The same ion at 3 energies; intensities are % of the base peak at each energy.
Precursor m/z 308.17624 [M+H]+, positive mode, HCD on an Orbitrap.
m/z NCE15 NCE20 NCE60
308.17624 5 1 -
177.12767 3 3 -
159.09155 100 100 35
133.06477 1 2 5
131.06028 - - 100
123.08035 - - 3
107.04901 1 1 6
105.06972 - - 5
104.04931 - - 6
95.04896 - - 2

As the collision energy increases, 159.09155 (C10H11N2+) gives way to 131.06028 (C8H7N2+) as the dominant ion.
Q: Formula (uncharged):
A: C19H21N3O
Q: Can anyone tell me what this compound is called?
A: N-[(1-ethyl-1H-indazol-3-yl)methyl]-3,5-dimethylbenzamide
Q: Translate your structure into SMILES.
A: C(C)n1nc(CNC(=O)c2cc(C)cc(C)c2)c2ccccc21
